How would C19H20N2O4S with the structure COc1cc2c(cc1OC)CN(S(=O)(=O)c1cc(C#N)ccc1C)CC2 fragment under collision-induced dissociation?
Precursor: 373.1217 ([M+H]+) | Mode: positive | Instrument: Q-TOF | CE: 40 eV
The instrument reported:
149.0600:16[C9H9O2+] 161.0602:9[C10H9O2+] 161.0833:14[C10H11NO+] 162.0918:29[C10H12NO+] 164.0834:91[C10H12O2+] 176.0837:14[C11H12O2+] 178.0866:34[C10H12NO2+] 192.1022:100[C11H14NO2+]
CCS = 189.6
